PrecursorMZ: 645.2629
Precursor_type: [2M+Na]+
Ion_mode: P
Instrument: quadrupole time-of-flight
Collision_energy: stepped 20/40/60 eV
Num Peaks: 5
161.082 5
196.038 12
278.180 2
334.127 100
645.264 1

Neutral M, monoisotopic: 311.1382. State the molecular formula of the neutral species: C16H17N5O2. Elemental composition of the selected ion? C32H34N10NaO4+. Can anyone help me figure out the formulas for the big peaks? 334.127 C16H17N5NaO2+, 196.038 C10H7NNaO2+, 161.082 C8H9N4+. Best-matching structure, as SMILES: Cn1c(NC(=O)CN2Cc3ccccc3C2=O)nnc1C1CC1.
